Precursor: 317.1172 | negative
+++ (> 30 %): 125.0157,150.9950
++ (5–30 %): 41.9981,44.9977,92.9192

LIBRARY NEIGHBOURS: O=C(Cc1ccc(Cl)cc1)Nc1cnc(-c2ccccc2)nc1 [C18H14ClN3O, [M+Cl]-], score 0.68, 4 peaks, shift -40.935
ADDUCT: [M-H]-
CANDIDATE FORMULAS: C16H19ClN4O (-0.8 ppm), C11H16F2N6O3 (-2.3 ppm), C13H20ClFN4O2 (-4.4 ppm); 28 CHNOPSFCl formulas within 5 ppm
FORMULA: C16H19ClN4O
PRECURSOR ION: C16H18ClN4O-
DIAGNOSTIC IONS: 41.9981 = cyanate
RDBE: 9
GROUPS: amide; benzene ring; pyrazole; aryl chloride
SMILES: O=C(Cc1ccc(Cl)cc1)NN=Cc1c(C)nn(CC)c1C
INSTRUMENT: Orbitrap ID-X
COLLISION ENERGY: NCE 60%
